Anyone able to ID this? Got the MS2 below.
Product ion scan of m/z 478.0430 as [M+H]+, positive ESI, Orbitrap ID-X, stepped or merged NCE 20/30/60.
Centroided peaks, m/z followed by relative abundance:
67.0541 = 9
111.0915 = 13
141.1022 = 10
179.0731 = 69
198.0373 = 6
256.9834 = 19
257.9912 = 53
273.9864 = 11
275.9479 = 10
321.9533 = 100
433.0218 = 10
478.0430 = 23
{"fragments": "321.9533 C13H9BrNO2S+; 257.9912 C13H9BrN+; 111.0915 C6H11N2+", "formula": "C20H20BrN3O4S", "rdbe": "12", "class": "Benzothiazines", "groups": "amide; aniline nitrogen; sulfonamide; benzene ring; piperidine; aryl bromide", "smiles": "c1(Br)ccc2c(c1)-c1ccccc1S(=O)(=O)N2CC(=O)N1CCC(C(N)=O)CC1", "name": "1-[(9-BROMO-5,5-DIOXIDO-6H-DIBENZO[C,E][1,2]THIAZIN-6-YL)ACETYL]-4-PIPERIDINECARBOXAMIDE"}
